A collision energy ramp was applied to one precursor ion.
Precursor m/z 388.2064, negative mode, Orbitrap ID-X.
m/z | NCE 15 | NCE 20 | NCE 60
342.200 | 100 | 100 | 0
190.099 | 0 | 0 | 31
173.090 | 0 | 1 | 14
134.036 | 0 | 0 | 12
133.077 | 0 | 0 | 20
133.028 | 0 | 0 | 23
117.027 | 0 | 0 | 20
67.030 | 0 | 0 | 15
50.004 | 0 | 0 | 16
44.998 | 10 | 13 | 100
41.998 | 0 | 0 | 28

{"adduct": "[M+HCOO]-", "fragments": "342.200 C17H26F2N3O2-; 190.099 C10H12N3O-; 173.090 C8H11F2N2-; 133.077 C8H9N2-; 117.027 C4H3F2N2-; 41.998 CNO-", "formula": "C17H27F2N3O2", "smiles": "CC(C)Cn1ncc(C(=O)NCC2(O)CCCCCC2)c1C(F)F"}
